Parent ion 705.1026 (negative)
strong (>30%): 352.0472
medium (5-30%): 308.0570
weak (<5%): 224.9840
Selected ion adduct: [2M-H]-
Based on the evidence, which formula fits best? C13H14F3NO5S
Which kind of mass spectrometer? Bruker timsTOF Pro 2
Energy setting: 40 eV
CCS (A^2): 235.2
